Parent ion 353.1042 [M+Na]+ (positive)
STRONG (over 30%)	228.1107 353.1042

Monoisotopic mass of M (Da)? 330.1150
What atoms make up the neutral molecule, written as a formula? C16H18N4O2S
Which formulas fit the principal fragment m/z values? 228.1107 C11H15N3NaO+
Which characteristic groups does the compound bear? urea; furan; thiophene; pyrazole
Structure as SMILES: Cc1cc(C)n(C(CNC(=O)Nc2cccs2)c2ccco2)n1
Which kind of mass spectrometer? Orbitrap ID-X
CE: 20% (normalized)
